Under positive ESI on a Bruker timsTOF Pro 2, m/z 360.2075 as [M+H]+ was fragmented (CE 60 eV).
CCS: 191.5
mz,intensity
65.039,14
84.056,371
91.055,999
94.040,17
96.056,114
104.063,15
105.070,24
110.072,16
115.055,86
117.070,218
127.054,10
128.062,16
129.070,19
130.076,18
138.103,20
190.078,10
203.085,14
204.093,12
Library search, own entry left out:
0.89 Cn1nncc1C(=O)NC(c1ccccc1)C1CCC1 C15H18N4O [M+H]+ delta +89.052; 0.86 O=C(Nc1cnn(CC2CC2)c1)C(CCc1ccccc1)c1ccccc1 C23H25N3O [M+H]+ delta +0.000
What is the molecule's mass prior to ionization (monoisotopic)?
359.1998
What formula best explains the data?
C23H25N3O
Which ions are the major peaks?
117.070 C9H9+, 115.055 C9H7+, 96.056 C4H6N3+, 91.055 C7H7+, 84.056 C3H6N3+
Substructure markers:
91.055 = benzyl/tropylium
Please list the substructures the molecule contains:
amide, benzene ring, pyrazole
Structural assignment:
O=C(Nc1ccnn1CC1CC1)C(CCc1ccccc1)c1ccccc1
